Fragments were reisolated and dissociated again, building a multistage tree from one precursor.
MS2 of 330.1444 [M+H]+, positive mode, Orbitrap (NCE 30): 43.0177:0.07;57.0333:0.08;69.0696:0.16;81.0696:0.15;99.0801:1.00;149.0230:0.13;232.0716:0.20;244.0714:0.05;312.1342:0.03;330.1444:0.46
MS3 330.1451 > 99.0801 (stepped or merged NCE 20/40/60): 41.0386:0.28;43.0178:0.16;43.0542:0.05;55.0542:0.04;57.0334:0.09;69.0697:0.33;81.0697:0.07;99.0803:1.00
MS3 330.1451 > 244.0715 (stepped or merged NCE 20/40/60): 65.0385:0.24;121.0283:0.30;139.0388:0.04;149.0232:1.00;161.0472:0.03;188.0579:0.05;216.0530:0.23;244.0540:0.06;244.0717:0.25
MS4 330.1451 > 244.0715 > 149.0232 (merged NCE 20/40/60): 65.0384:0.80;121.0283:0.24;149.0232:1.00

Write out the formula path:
C17H20N3O4+ -(C11H9N3O3)-> C6H11O+
C17H20N3O4+ -(C5H10O)-> C12H10N3O3+ -(C4H5N3)-> C8H5O3+
Question: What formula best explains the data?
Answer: C17H19N3O4
Question: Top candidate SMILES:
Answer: C(C1CCOCC1)n1cc(NC(=O)c2ccc3c(c2)OCO3)cn1
